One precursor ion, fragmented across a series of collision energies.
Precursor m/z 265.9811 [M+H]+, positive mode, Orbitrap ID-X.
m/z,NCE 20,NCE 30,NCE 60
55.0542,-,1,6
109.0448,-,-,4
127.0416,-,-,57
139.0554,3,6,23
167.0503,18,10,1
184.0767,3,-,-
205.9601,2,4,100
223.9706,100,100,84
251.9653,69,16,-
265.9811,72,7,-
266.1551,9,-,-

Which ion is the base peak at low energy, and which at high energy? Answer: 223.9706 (C9H7BrNO+) and 205.9601 (C9H5BrN+), respectively.
1. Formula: C11H8BrNO2
2. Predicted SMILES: COC(=O)c1ccc2c(Br)cccc2n1
